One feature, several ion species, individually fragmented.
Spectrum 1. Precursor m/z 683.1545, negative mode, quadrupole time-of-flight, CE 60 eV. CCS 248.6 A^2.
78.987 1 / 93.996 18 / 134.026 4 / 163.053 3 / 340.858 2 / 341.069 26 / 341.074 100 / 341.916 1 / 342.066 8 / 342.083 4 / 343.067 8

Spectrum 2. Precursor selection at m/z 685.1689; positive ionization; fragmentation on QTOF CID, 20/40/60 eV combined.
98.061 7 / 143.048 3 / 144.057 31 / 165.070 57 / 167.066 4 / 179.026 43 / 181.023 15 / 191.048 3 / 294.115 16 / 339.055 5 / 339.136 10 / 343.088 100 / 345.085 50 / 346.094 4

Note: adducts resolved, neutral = 342.0809 from 683.1545 as [2M-H]-; 342.0808 from 685.1689 as [2M+H]+.
Molecular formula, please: C15H19ClN2O3S. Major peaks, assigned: from the [2M-H]- precursor, 341.074 C15H18ClN2O3S-; 93.996 CH4NO2S-. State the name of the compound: N-{1-[2-(4-chlorophenyl)cyclopropanecarbonyl]pyrrolidin-3-yl}methanesulfonamide. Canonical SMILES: C(=O)(C1CC1c1ccc(Cl)cc1)N1CCC(NS(C)(=O)=O)C1.
